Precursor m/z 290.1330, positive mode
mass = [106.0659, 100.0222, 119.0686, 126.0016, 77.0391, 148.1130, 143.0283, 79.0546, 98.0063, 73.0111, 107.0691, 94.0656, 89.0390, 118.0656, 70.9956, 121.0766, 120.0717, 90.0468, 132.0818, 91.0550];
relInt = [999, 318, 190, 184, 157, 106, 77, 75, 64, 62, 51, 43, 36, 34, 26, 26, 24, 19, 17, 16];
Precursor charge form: [M+H]+. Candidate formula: C15H19N3OS. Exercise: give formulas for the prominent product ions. 148.1130 C10H14N+, 126.0016 C5H4NOS+, 106.0659 C7H8N+, 100.0222 C4H6NS+, 77.0391 C6H5+. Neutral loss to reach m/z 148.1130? C5H6N2OS. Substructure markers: 77.0391 = phenyl. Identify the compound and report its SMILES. CCCNc1ccc(CNC(=O)c2scnc2C)cc1. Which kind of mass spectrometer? Bruker timsTOF Pro 2. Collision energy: 60 eV. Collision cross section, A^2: 181.2.
